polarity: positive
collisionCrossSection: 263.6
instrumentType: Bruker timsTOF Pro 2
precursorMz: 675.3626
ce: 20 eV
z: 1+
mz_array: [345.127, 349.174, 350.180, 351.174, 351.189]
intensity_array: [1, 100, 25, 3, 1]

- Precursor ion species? [2M+Na]+
- Suggest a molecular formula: C17H22N6O
- Formula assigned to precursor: C34H44N12NaO2+
